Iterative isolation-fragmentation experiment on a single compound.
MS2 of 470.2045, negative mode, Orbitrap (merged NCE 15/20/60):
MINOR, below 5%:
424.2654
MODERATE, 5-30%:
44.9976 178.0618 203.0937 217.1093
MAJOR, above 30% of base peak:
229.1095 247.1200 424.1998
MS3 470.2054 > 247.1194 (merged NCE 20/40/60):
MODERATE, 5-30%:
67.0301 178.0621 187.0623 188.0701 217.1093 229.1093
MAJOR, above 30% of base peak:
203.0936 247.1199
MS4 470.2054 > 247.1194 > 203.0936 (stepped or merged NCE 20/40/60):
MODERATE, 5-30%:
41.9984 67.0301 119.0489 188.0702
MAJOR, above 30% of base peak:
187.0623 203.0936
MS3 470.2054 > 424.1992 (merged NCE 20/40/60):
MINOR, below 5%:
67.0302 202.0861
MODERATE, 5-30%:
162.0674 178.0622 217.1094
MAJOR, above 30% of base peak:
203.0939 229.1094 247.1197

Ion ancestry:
C23H28N5O6- -(C11H13NO4)-> C12H15N4O2- -(C2H4O)-> C10H11N4O-
C23H28N5O6- -(CH2O2)-> C22H26N5O4-
Which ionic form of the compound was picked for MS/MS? [M+HCOO]-. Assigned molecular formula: C22H27N5O4. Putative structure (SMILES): CCOc1ccc(NC(=O)Cn2c(N3CCOCC3)nc3cc(C)n(C)c3c2=O)cc1. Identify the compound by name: 2-[5,6-DIMETHYL-2-(MORPHOLIN-4-YL)-4-OXO-3H,4H,5H-PYRROLO[3,2-D]PYRIMIDIN-3-YL]-N-(4-ETHOXYPHENYL)ACETAMIDE.
